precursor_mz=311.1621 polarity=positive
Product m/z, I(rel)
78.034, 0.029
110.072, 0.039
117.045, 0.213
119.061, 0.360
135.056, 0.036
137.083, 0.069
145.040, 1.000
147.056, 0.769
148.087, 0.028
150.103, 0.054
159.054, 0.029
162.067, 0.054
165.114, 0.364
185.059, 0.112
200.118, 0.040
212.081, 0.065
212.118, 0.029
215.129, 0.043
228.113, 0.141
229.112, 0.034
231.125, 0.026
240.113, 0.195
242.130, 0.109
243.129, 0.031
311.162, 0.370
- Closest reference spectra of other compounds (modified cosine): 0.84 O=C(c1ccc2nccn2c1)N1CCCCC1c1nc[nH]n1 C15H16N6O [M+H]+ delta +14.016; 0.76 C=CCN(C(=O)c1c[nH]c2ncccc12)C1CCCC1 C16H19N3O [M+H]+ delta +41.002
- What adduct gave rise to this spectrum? [M+H]+
- Formula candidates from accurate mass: C8H20ClFN10 (+1.1 ppm), C16H18N6O (+2.0 ppm), C15H28ClFOS (+4.8 ppm); 33 CHNOPSFCl formulas within 10 ppm
- Elemental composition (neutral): C16H18N6O
- Annotate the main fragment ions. 228.113 C13H14N3O+; 212.081 C12H10N3O+; 165.114 C8H13N4+; 147.056 C8H7N2O+; 145.040 C8H5N2O+; 137.083 C6H9N4+; 119.061 C7H7N2+; 117.045 C7H5N2+
- Functional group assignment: amide, pyridine, piperidine, imidazole
- Please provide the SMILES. Cc1nc(C2CCCCN2C(=O)c2ccc3nccn3c2)n[nH]1
- Instrument: Bruker timsTOF Pro 2
- CE: 40 eV
- CCS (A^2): 177.6
